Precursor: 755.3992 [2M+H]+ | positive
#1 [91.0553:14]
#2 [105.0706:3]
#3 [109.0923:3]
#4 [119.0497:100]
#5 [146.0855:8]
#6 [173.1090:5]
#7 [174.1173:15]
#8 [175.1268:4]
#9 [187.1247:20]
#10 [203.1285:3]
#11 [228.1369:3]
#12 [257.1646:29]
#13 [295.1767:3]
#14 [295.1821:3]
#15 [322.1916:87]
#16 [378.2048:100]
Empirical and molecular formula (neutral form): C20H23N7O. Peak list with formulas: 378.2048 C20H24N7O+; 187.1247 C12H15N2+; 119.0497 C8H7O+. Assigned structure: Cc1ccccc1C(=O)NCC12CCCC1CN(c1ccc3nnnn3n1)C2. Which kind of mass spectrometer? Bruker timsTOF Pro 2. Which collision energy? 60 eV. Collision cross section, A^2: 271.8.
